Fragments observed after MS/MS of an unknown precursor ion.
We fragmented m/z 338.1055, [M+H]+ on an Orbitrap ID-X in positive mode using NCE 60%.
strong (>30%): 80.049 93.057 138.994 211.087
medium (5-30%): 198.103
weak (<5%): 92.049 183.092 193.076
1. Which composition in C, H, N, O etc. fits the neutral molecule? C19H16ClN3O
2. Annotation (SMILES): c1(C(=O)Nc2cccc(NCc3ccncc3)c2)ccccc1Cl
